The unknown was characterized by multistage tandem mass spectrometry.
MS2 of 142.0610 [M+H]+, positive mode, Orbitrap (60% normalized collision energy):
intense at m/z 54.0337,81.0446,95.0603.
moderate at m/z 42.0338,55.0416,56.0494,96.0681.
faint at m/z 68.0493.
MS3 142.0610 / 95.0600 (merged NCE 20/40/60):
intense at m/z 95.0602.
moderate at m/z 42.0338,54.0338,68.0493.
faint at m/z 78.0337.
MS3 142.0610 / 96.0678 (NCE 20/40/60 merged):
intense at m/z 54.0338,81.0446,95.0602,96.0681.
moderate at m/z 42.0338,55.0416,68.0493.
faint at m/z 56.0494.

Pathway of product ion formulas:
C5H8N3O2+, minus HNO2 gives C5H7N2+
C5H8N3O2+, minus NO2 gives C5H8N2+
Empirical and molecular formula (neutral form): C5H7N3O2
How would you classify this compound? Azoles / Imidazoles
What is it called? dimetridazole
Canonical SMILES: Cc1ncc([N+](=O)[O-])n1C
